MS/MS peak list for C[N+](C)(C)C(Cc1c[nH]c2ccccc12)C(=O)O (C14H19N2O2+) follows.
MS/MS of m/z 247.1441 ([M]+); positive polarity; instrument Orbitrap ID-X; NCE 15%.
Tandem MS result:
[60.0808,638]
[146.0602,60]
[188.0708,999]
[247.1445,81]
